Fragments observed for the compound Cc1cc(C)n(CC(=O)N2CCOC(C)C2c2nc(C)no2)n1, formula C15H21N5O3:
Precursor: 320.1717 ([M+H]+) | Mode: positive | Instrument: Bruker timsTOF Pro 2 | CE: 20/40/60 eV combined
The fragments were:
TALL [>30%]: [109.0766 [C6H9N2+], 320.1726 [C15H22N5O3+]]
MEDIUM [5-30%]: [137.0715 [C7H9N2O+], 236.1401 [C12H18N3O2+]]
SHORT [<5%]: [68.0507 [C4H6N+], 79.0551, 82.0661 [C5H8N+], 112.0762 [C6H10NO+], 155.0821 [C7H11N2O2+], 196.1086 [C9H14N3O2+]]
Collision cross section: 175.5
